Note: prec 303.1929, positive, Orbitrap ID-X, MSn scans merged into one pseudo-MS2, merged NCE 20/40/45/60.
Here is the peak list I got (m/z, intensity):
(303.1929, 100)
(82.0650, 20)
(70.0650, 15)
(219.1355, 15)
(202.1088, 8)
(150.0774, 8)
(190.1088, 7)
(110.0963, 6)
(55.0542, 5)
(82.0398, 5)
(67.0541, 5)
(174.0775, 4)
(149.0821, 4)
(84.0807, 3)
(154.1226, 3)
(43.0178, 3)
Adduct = [M+H]+
Formula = C15H22N6O
Smiles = n12ccnc(NC3CCN(C4CCOCC4)C3)c1nnc2C
